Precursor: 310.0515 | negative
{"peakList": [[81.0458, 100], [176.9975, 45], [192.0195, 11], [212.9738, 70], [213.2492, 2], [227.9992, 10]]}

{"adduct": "[M-H]-", "formula": "C14H15Cl2N3O", "precursor_ion": "C14H14Cl2N3O-", "fragments": "227.9992 C10H8Cl2NO-, 212.9738 C9H5Cl2NO-, 81.0458 C4H5N2-", "smiles": "Cn1nccc1C(=O)NC(C)(C)c1ccc(Cl)c(Cl)c1", "name": "N-[2-(3,4-dichlorophenyl)propan-2-yl]-1-methyl-1H-pyrazole-5-carboxamide", "instrument": "Bruker timsTOF Pro 2", "collision_energy": "40 eV", "ccs": "171.8"}
